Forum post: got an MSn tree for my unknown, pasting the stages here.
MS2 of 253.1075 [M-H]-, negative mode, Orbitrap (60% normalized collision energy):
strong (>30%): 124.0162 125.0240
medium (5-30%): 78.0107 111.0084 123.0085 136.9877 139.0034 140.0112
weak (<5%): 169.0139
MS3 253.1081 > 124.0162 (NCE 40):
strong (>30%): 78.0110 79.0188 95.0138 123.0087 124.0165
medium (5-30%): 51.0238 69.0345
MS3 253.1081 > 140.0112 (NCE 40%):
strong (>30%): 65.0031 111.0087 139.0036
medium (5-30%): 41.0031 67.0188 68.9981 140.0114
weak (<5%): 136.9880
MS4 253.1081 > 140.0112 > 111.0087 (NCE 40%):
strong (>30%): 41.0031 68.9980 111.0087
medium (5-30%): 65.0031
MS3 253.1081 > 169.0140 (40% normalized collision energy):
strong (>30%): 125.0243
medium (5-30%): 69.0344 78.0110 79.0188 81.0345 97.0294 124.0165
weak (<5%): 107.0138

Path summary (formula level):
C13H17O5- -(C7H13O2)-> C6H4O3-
C13H17O5- -(C7H13O)-> C6H4O4- -(CHO)-> C5H3O3-
C13H17O5- -(C6H12)-> C7H5O5-
Identify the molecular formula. C13H18O5
Structure, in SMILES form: CCCCCCOC(=O)c1cc(O)c(O)c(O)c1
Can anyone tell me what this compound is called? Hexyl gallate
